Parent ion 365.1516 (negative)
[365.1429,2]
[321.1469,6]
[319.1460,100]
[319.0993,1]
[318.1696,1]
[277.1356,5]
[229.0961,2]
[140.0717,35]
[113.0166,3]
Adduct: [M+HCOO]-
Neutral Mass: 320.1536
Formula: C17H21FN2O3
Fragments: 319.1460 C17H20FN2O3-, 277.1356 C15H18FN2O2-, 140.0717 C7H10NO2-
Rdbe: 8
Groups: amide; alcohol; benzene ring; piperidine; aryl fluoride
Smiles: CC(=O)N1CCCC(O)(C(=O)N2CCc3cc(F)ccc3C2)C1
Instrument: Bruker timsTOF Pro 2
Collision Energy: 20 eV
Ccs: 184.5
